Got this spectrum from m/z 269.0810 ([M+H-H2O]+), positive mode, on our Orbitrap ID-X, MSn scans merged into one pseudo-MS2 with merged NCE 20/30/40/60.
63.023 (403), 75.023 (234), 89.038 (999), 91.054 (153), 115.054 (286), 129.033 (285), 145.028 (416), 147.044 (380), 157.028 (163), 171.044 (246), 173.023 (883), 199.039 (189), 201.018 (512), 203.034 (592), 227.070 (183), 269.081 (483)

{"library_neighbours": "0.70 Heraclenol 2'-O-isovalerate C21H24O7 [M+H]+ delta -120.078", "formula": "C16H14O5", "smiles": "CC1(C)OC1COc1c2occc2cc2ccc(=O)oc12", "name": "Heraclenin"}
